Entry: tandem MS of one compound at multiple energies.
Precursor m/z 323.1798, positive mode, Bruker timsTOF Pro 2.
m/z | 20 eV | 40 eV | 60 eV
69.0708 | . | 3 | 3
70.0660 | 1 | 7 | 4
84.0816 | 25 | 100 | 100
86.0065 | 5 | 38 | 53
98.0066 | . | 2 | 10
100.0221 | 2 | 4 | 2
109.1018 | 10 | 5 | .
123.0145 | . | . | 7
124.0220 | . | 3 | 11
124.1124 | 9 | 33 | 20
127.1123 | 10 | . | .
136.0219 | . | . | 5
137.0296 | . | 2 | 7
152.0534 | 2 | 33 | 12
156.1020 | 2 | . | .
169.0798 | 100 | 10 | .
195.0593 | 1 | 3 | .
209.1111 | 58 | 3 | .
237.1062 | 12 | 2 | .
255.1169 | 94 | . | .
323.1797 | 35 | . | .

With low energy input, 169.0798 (C8H13N2S+) is the prominent product ion; with high energy input, 84.0816 (C5H10N+) is.
Name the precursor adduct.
[M+H]+
Write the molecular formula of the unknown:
C17H26N2O2S
Top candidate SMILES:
CCC(OC1CCCC1)C(=O)N1CCCCC1c1nccs1
